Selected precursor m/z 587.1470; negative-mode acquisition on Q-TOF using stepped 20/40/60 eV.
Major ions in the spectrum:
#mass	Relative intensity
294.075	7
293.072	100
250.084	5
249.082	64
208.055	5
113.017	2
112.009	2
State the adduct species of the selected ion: [2M-H]-
Based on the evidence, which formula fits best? C12H14N4O3S
What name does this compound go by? 2-{[(1-propyl-1H-pyrazol-4-yl)formamido]methyl}-1,3-thiazole-4-carboxylic acid
Annotation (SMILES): CCCn1cc(C(=O)NCc2nc(C(=O)O)cs2)cn1
